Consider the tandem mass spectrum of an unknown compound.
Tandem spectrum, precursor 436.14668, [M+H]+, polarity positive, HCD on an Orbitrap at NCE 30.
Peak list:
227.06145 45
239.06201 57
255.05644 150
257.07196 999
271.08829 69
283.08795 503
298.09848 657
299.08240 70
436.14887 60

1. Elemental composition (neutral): C24H19F2N3O3
2. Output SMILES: c1c(F)cccc1C1CN(C(=O)c2cc(-c3ccc(F)cc3)nc3onc(C)c23)CCO1
